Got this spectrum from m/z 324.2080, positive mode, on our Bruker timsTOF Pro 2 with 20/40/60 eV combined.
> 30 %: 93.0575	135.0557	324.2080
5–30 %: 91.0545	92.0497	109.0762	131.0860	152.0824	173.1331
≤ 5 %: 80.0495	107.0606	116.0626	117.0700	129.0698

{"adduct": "[M+H]+", "neutral_mass": "323.1998", "precursor_ion": "C20H26N3O+", "diagnostic_ions": "91.0545 = benzyl/tropylium", "formula": "C20H25N3O", "rdbe": "10", "smiles": "CC(C)c1ccc2c(c1)C(NC(=O)NCc1cccnc1)CCC2"}
